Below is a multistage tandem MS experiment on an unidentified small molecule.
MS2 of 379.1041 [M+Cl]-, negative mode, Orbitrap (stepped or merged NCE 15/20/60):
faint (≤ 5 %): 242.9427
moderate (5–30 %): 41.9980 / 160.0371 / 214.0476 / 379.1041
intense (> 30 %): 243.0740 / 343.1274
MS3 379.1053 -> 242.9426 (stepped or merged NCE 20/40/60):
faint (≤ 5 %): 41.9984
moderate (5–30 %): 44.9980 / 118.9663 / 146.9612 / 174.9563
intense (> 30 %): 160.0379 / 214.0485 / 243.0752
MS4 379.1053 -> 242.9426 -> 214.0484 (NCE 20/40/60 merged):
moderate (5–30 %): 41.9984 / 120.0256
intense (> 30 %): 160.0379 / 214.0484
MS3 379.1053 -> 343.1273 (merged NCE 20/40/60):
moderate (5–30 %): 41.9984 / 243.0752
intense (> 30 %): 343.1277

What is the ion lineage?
C16H19ClF3N2O3- -(ClH)-> C16H18F3N2O3-
1. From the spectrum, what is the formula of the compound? C16H19F3N2O3
2. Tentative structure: CC(C)(C)OC(=O)N1CC(C(=O)Nc2cccc(C(F)(F)F)c2)C1
